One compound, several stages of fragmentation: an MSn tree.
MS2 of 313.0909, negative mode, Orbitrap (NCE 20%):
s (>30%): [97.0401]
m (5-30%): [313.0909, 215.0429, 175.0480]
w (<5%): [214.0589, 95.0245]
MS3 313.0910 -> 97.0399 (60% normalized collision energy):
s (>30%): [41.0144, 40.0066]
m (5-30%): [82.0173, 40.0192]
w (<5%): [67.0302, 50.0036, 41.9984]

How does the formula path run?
C13H12F3N4O2- -(C9H7F3N2O)-> C4H5N2O-
{"adduct": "[M-H]-", "formula": "C13H13F3N4O2", "smiles": "Cc1cc(NC(=O)Cn2nc(C(F)(F)F)cc2C2CC2)no1"}
